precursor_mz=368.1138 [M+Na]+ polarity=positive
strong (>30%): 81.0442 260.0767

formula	C18H20ClN3O2
fragments	81.0442 C4H5N2+
smiles	O=C(c1ccccc1Cl)N1CCCC(Cc2nc(C3CC3)no2)C1
instrument	Orbitrap ID-X
collision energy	NCE 60
